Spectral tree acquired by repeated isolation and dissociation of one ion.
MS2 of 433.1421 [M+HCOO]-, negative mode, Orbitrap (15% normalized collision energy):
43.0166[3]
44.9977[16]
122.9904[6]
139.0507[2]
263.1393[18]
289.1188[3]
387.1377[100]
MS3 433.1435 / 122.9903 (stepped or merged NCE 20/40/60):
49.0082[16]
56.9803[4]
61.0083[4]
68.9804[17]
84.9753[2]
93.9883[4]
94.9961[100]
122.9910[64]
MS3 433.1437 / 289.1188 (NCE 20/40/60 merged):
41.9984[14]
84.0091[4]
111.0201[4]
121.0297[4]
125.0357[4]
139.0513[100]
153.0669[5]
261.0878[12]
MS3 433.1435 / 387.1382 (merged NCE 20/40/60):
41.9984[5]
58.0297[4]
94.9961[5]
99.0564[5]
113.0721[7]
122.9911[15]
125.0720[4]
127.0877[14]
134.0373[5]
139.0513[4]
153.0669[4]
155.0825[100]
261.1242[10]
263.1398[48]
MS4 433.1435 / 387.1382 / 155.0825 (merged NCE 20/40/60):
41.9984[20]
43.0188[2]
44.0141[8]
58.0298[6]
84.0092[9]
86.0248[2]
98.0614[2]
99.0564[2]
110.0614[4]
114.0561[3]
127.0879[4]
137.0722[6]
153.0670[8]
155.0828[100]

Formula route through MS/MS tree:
C21H25N2O6S-, minus C15H22N2O5 gives C6H3OS-
C21H25N2O6S-, minus C6H8O2S gives C15H17N2O4-
C21H25N2O6S-, minus CH2O2 gives C20H23N2O4S-, minus C13H12O2S gives C7H11N2O2-
- what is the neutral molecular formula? C20H24N2O4S
- Molecular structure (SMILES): COc1ccc(C(O)CNC(=O)C2CCCN2C(=O)Cc2cccs2)cc1
